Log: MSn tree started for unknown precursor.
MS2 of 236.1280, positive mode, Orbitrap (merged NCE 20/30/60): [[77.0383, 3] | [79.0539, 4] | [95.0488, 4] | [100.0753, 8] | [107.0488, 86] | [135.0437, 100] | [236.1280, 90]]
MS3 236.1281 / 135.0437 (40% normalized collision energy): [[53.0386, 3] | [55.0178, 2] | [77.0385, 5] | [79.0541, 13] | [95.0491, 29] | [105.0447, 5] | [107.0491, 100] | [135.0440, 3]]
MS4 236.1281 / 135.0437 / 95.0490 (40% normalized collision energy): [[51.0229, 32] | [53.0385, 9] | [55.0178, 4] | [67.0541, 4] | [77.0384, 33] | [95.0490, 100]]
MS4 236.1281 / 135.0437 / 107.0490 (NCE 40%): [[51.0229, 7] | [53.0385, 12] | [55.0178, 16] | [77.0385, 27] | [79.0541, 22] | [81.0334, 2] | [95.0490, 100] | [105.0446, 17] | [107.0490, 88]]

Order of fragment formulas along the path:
C13H18NO3+, minus C5H11NO gives C8H7O2+, minus C2O gives C6H7O+
C13H18NO3+, minus C5H11NO gives C8H7O2+, minus CO gives C7H7O+
ADDUCT: [M+H]+
FORMULA: C13H17NO3
SMILES: CC1CN(Cc2ccc(C(=O)O)cc2)CCO1
